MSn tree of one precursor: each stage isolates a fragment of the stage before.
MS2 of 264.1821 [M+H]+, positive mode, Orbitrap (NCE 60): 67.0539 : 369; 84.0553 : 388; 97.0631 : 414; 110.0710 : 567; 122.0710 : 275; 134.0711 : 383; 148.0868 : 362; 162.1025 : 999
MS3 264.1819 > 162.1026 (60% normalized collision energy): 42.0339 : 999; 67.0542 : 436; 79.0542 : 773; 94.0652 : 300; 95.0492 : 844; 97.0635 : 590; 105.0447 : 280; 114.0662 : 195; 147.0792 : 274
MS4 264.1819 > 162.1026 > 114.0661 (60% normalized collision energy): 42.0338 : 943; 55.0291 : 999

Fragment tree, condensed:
C13H22N5O+ -(C4H10N2O)-> C9H12N3+
1. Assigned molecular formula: C13H21N5O
2. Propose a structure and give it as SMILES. CCNC(=O)N1CC(c2n[nH]c(C)n2)C(C2CC2)C1
